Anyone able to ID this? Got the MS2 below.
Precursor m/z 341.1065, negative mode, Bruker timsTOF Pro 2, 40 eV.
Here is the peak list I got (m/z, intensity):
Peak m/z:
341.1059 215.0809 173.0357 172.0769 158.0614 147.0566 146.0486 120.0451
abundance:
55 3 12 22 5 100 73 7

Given [M-H]-, one obtains M = 341.1065 + 1.0073 = 342.1138 Da.
Of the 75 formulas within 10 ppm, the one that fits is C19H19ClN2O2 (+0.8 ppm, RDBE 11).
Diagnostic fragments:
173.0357 C9H5N2O2-, loss of C10H13Cl
172.0769 C11H10NO-, loss of C8H8ClNO
158.0614 C10H8NO-, loss of C9H10ClNO
147.0566 C8H7N2O-, loss of C11H11ClO
146.0486 C8H6N2O-, loss of C11H12ClO
120.0451 C7H6NO-, loss of C12H12ClNO
Bond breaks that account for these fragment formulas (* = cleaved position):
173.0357 *C(=O)Nc1ccc2c(c1)CC(=O)N2
172.0769 *NC(=O)CC(C)Cc1ccc(*)cc1
147.0566 *Nc1ccc2c(c1)CC(=O)N2
146.0486 *Nc1ccc2c(c1)CC(=O)N2
In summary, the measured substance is CC(CC(=O)Nc1ccc2c(c1)CC(=O)N2)Cc1ccc(Cl)cc1, of composition C19H19ClN2O2.
